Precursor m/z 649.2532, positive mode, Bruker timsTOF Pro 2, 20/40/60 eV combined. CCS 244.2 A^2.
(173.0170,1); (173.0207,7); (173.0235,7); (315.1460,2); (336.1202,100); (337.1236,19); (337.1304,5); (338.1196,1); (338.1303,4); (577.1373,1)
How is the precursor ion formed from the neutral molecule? [2M+Na]+. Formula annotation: C18H19NO4. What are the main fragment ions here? 336.1202 C18H19NNaO4+; 173.0235 C10H5O3+; 173.0207 C8H6NaO3+. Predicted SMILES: COc1ccc(C2(NC(=O)c3ccc(OC)cc3O)CC2)cc1. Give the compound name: 2-hydroxy-4-methoxy-N-[1-(4-methoxyphenyl)cyclopropyl]benzamide.
